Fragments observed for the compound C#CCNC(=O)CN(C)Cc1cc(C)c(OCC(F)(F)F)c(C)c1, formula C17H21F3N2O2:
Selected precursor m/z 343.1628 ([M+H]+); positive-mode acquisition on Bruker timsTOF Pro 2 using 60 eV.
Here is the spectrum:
77.0388 4
78.0465 5
79.0540 5
91.0544 100
103.0544 3
105.0702 20
106.0780 69
115.0546 5
119.0495 5
133.0653 7
134.0731 65
217.0839 33
Ion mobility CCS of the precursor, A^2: 181.7
